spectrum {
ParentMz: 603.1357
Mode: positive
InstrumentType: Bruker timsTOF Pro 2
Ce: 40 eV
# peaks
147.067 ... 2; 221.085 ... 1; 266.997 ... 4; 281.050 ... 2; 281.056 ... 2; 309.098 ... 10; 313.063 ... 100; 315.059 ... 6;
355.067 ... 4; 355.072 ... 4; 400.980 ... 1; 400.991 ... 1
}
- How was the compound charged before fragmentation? [2M+Na]+
- Based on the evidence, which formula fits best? C14H14N2O3S
